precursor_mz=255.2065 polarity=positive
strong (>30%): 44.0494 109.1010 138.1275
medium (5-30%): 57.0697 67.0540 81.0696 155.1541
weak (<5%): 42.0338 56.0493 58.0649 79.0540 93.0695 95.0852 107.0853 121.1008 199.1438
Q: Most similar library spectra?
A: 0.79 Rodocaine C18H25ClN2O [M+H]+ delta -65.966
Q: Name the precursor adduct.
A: [M+H]+
Q: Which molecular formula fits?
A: C14H26N2O2
Q: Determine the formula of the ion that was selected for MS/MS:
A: C14H27N2O2+
Q: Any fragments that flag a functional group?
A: 57.0697 = butyl cation
Q: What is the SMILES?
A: CC(C)(C)OC(=O)NC1CCCC12CCNCC2
Q: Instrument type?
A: Orbitrap ID-X
Q: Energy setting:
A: NCE 60%
